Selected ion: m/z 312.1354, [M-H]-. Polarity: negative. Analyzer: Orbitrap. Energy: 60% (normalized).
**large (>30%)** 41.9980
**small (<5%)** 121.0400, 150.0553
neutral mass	313.1426
precursor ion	C17H18N3O3-
fragments	41.9980 CNO-
diagnostic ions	41.9980 = cyanate
formula	C17H19N3O3
rdbe	10
groups	amide, methoxy, benzene ring, pyridine
smiles	O=C(NCCCNC(=O)c1ccncc1)c1cccc(OC)c1
